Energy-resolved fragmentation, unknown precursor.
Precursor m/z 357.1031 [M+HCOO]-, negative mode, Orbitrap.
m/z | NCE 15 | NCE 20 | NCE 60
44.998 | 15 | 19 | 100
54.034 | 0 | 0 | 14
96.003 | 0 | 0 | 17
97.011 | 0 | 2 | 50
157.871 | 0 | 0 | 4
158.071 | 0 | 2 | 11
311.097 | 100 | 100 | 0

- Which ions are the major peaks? 311.097 C16H15N4OS-, 97.011 C5H5S-, 54.034 C3H4N-
- Formula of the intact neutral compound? C16H16N4OS
- Structure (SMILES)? Cn1nc(-c2ccncc2)cc1CNC(=O)Cc1cccs1
